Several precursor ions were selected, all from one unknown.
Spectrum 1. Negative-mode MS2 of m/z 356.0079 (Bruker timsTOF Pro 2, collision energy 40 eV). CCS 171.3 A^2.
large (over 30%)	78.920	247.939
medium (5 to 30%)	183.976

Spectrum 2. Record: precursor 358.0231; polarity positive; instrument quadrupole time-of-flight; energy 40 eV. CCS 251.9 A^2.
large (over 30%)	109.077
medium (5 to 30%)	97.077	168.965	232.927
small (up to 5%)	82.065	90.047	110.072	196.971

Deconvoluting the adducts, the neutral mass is 357.0152 from 356.0079 as [M-H]-, 357.0158 from 358.0231 as [M+H]+.
Question: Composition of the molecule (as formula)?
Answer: C13H16BrN3O2S
Question: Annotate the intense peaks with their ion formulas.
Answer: from the [M-H]- precursor, 247.939 C7H7BrNO2S-; 78.920 Br-
Question: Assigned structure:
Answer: c1(C)cc(Br)cc(S(=O)(=O)NCc2cnn(C)c2C)c1
